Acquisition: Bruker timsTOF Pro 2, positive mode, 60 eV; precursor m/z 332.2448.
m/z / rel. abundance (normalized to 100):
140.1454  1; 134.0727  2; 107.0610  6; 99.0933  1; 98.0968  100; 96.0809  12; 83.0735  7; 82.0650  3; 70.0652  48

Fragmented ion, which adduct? [M+H]+
Which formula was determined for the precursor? C18H30N5O+
Loss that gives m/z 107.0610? C12H23N3O
Top-ranked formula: C18H29N5O
Structure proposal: Cc1cc(C(=O)N2CCN(C3CCN(C)CC3)C(C)C2)nc(C)n1
